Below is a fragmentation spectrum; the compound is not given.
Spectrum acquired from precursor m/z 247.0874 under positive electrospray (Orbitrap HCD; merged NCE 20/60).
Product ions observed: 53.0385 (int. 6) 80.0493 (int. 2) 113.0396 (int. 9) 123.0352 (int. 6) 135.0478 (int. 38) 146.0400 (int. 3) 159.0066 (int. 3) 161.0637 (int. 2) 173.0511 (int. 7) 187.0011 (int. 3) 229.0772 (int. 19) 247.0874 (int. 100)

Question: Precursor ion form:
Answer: [M+H]+
Question: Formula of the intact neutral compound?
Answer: C13H11FN2O2
Question: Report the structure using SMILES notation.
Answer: O=C(O)c1nn(-c2cccc(F)c2)c2c1CCC2
